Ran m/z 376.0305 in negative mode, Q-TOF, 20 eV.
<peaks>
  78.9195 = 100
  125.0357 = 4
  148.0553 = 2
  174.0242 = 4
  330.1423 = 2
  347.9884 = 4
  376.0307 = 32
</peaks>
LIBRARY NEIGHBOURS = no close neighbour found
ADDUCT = [M-H]-
NEUTRAL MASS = 377.0375
FORMULA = C16H16BrN3O3
FRAGMENTS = 125.0357 C5H5N2O2-, 78.9195 Br-
NAME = 5-{[1-(2-bromophenyl)cyclobutyl]carbamoyl}-1-methyl-1H-pyrazole-3-carboxylic acid
SMILES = Cn1nc(C(=O)O)cc1C(=O)NC1(c2ccccc2Br)CCC1
